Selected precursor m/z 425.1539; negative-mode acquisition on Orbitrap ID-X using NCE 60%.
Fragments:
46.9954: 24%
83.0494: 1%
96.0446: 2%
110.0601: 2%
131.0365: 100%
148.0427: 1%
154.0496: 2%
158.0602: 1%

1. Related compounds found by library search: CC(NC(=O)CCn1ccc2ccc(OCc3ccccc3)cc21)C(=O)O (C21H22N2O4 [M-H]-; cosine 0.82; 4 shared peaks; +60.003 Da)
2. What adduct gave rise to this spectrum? [M-H]-
3. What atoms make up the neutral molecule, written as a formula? C23H26N2O4S
4. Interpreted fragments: 46.9954 CH3S-
5. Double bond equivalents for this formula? 12
6. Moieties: carboxylic acid; amide; thioether; benzene ring; indole
7. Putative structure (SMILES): CSCCC(NC(=O)CCn1ccc2ccc(OCc3ccccc3)cc21)C(=O)O
